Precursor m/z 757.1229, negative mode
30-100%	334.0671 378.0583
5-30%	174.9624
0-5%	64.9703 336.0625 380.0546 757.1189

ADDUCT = [2M-H]-
NEUTRAL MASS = 379.0645
FORMULA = C18H18ClNO4S
FRAGMENTS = 378.0583 C18H17ClNO4S-, 334.0671 C17H17ClNO2S-, 174.9624 C6H4ClO2S-
SMILES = O=C(O)C1(c2ccccc2)CCN(S(=O)(=O)c2cccc(Cl)c2)CC1
INSTRUMENT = Bruker timsTOF Pro 2
COLLISION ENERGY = 20/40/60 eV combined
CCS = 252.5
